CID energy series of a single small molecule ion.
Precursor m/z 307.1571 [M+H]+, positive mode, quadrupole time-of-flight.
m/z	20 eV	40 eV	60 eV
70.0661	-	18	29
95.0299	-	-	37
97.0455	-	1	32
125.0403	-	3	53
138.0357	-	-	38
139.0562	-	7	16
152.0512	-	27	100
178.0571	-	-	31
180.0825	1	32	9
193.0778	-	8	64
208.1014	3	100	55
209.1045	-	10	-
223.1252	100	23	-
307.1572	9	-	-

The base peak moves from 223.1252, C12H16FN2O+, at the lowest energy to 152.0512, C8H7FNO+, at the highest.
1. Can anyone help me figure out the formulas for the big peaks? 223.1252 C12H16FN2O+; 208.1014 C11H13FN2O+; 193.0778 C10H10FN2O+; 180.0825 C10H11FNO+; 152.0512 C8H7FNO+; 139.0562 C8H8FO+; 138.0357 C7H5FNO+; 125.0403 C7H6FO+
2. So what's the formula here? C15H19FN4O2
3. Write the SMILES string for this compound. COc1cc(F)ccc1N1CCN(Cc2nnc(C)o2)CC1
